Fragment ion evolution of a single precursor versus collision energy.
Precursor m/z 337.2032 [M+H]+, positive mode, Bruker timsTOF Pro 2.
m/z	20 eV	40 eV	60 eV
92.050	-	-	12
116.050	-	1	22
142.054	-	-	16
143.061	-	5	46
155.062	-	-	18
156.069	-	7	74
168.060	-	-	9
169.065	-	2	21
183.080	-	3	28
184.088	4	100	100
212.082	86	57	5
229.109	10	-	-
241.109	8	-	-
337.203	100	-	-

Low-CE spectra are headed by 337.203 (C20H25N4O+); high-CE spectra are headed by 184.088 (C11H10N3+).
Fragments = 229.109 C12H13N4O+; 212.082 C12H10N3O+; 184.088 C11H10N3+; 183.080 C13H11O+; 169.065 C12H9O+; 156.069 C10H8N2+; 155.062 C10H7N2+; 143.061 C9H7N2+
Formula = C20H24N4O
Smiles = Cc1ccc(Nc2cccc(C(=O)N3CCC3C3CCCC3)c2)nn1
